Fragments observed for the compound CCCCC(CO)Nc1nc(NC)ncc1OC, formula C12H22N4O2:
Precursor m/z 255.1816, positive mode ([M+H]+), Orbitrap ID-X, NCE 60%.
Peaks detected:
55.0540:10 57.0445:5 111.0425:5 112.0504:4 112.0741:15 125.0457:5 139.0612:3 140.0692:100 141.0771:5 155.0927:29 209.1401:8
